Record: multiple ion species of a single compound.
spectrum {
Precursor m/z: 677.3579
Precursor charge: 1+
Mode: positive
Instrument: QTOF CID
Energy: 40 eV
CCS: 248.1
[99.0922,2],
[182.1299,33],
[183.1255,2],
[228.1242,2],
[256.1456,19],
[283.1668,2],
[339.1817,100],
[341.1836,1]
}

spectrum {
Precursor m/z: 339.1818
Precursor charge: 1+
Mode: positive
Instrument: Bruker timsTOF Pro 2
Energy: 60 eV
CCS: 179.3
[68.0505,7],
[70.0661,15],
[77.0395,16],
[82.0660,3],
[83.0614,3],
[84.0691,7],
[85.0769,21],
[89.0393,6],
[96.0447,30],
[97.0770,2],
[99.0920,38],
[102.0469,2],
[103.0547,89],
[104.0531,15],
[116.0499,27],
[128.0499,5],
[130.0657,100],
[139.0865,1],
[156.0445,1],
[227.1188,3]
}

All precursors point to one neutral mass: 338.1753 from 677.3579 as [2M+H]+; 338.1745 from 339.1818 as [M+H]+.
{"formula": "C19H22N4O2", "fragments": "from the [2M+H]+ precursor, 339.1817 C19H23N4O2+, 256.1456 C15H18N3O+, 182.1299 C9H16N3O+", "smiles": "Cc1cc(CN2CCN(C(=O)CCc3ccc(C#N)cc3)CC2)on1"}
